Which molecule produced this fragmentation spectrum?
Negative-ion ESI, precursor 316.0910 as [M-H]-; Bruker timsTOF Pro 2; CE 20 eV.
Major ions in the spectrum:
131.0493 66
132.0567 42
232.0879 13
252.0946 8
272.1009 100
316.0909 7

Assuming [M-H]-, what neutral mass results? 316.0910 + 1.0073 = 317.0983 Da.
Candidates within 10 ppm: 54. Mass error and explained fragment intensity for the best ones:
C11H19N5O2S2 +0.8 ppm, 100%
C13H14F3N3O3 -1.4 ppm, 100%
C16H13F2N3O2 +2.2 ppm, 100%
C10H15N5O7 +3.6 ppm, 100%
Both C16H13F2N3O2 and C10H15N5O7 annotate the same product ions, yet the formula is C16H13F2N3O2 (+2.2 ppm, RDBE 11).
Reading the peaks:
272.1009 C15H12F2N3-, loss of carbon dioxide (CO2)
252.0946 C15H11FN3-, loss of CHFO2
232.0879 C15H10N3-, loss of CH2F2O2
132.0567 C7H6N3-, loss of C9H6F2O2
Bond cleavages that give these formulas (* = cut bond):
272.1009 *c1n[nH]c2ccc(NCc3ccc(C(F)F)cc3)cc12
132.0567 *Nc1ccc2[nH]nc(*)c2c1
Final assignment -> 5-({[4-(difluoromethyl)phenyl]methyl}amino)-1H-indazole-3-carboxylic acid, C16H13F2N3O2, [nH]1nc(C(=O)O)c2cc(NCc3ccc(C(F)F)cc3)ccc12
